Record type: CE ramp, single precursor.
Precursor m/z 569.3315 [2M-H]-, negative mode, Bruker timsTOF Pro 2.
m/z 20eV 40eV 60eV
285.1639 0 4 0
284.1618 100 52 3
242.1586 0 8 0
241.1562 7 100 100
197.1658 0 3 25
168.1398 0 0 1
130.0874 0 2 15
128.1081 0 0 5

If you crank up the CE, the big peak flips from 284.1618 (C13H22N3O4-) to 241.1562 (C12H21N2O3-).
- what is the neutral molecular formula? C13H23N3O4
- Annotated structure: N(C(=O)C1CCCN(C(N)=O)C1)C(C(=O)O)C(C)CC
